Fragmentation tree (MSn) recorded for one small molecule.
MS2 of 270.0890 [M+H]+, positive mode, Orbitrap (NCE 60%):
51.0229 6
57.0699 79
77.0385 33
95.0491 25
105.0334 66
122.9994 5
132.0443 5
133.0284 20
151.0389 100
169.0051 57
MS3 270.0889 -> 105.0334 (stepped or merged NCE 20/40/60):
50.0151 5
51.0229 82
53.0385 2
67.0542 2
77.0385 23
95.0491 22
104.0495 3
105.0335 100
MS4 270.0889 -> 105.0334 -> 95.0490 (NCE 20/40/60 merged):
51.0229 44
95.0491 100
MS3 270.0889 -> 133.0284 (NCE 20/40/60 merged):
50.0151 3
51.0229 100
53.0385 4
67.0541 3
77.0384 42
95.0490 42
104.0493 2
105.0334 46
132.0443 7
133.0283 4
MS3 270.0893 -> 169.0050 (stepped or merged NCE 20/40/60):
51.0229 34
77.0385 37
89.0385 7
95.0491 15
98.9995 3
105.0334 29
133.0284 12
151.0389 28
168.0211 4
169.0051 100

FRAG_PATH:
C13H17ClNO3+ -(C6H12ClNO2)-> C7H5O+
C13H17ClNO3+ -(C5H12ClNO)-> C8H5O2+
C13H17ClNO3+ -(C5H11NO)-> C8H6ClO2+
1. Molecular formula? C13H16ClNO3
2. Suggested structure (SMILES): CC(C)(C)C(=O)NCc1ccc(Cl)c(C(=O)O)c1
